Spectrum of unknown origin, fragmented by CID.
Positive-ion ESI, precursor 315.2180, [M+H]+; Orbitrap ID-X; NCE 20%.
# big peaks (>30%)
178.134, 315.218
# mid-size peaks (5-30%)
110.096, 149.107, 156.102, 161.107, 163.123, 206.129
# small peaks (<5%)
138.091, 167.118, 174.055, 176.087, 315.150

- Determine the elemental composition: C18H26N4O
- List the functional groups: amide, secondary amine, aniline nitrogen, pyridine, pyrrolidine
- Write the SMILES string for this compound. C1CNC2CCCC12C(=O)N1CCc2ccnc(N(C)C)c2C1
